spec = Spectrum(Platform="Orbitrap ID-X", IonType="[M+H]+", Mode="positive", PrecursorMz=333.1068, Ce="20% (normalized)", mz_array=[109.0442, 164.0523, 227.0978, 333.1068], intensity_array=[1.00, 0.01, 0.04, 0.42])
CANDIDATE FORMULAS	C17H17FN2O2S (+0.1 ppm), C11H17ClN6O4 (-1.4 ppm), C14H18F2N2O3S (-3.3 ppm), C13H26Cl2O3S (+4.7 ppm); 39 CHNOPSFCl formulas within 5 ppm
FORMULA	C17H17FN2O2S
FRAGMENTS	227.0978 C14H12FN2+; 109.0442 C7H6F+
DIAGNOSTIC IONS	109.0442 = fluorobenzyl
SMILES	CCCS(=O)(=O)c1nc2ccccc2n1Cc1ccccc1F
